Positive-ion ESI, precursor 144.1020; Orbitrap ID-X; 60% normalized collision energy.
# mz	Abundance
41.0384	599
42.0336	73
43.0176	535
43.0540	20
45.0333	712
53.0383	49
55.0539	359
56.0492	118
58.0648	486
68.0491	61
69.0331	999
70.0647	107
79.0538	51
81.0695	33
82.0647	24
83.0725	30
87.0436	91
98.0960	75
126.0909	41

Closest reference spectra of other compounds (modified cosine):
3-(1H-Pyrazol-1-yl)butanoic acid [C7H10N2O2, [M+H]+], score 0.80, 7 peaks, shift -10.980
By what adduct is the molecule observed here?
[M+H]+
Formula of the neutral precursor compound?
C7H13NO2
Can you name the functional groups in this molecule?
carboxylic acid; secondary amine; pyrrolidine
Structure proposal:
CCC1NCCC1C(=O)O
Compound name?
2-ethylpyrrolidine-3-carboxylic acid
